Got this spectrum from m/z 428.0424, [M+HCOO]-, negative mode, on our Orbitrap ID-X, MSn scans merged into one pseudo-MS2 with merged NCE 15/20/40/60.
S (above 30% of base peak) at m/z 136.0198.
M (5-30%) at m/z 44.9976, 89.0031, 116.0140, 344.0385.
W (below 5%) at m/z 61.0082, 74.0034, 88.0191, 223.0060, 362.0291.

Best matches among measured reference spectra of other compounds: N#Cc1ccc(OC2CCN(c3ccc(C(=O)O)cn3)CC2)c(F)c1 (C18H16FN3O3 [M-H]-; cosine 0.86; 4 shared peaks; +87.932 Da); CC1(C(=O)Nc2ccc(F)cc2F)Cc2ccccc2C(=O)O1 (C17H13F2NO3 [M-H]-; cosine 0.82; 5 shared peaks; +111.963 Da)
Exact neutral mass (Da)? 383.0439
Candidate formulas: C17H12F3NO4S (+0.7 ppm), C15H15ClN3O5P (+1.1 ppm), C15H9N7O4S (+1.4 ppm), C10H16ClF2NO10 (+2.9 ppm); 84 CHNOPSFCl formulas within 5 ppm
What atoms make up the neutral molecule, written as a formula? C17H12F3NO4S
Label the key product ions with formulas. 116.0140 C7H2NO-; 89.0031 C6HO-; 88.0191 C6H2N-
Propose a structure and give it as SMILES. CS(=O)(=O)c1ccc(Oc2cc(F)cc(C#N)c2)c2c1C(O)C(F)C2F
Structure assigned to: Belzutifan
